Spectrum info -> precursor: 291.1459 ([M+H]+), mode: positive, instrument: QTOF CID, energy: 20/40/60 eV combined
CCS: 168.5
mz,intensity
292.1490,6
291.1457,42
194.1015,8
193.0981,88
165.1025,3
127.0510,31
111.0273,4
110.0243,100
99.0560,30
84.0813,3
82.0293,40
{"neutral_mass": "290.1379", "formula": "C14H18N4O3", "fragments": "193.0981 C10H13N2O2+; 127.0510 C5H7N2O2+; 110.0243 C5H4NO2+; 99.0560 C4H7N2O+; 82.0293 C4H4NO+", "smiles": "c1nn(C)cc1OC1CCCC1NC(=O)c1ocnc1C", "name": "4-methyl-N-[(1S,2R)-2-[(1-methyl-1H-pyrazol-4-yl)oxy]cyclopentyl]-1,3-oxazole-5-carboxamide"}
